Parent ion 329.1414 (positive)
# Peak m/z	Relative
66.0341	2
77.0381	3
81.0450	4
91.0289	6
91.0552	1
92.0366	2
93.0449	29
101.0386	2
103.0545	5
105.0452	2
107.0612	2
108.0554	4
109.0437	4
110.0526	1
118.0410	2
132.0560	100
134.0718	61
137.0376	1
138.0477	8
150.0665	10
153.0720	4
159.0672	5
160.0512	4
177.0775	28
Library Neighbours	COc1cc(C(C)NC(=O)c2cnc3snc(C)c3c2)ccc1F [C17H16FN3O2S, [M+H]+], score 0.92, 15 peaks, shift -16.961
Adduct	[M+H]+
Candidate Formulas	C17H17FN4O2 (+1.7 ppm), C10H25N4O4PS (+2.2 ppm), C15H16F4N4 (+9.2 ppm), C12H15F3N8 (-9.3 ppm); 51 CHNOPSFCl formulas within 10 ppm
Formula	C17H17FN4O2
Precursor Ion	C17H18FN4O2+
Groups	amide, methoxy, benzene ring, pyridine, imidazole, aryl fluoride
Smiles	c1cc(OC)c(F)cc1C(C)NC(=O)c1cnc2[nH]c(C)nc2c1
Name	N-[1-(3-fluoro-4-methoxyphenyl)ethyl]-2-methyl-3H-imidazo[4,5-b]pyridine-6-carboxamide
Instrument	Bruker timsTOF Pro 2
Collision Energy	60 eV
Ccs	187.7
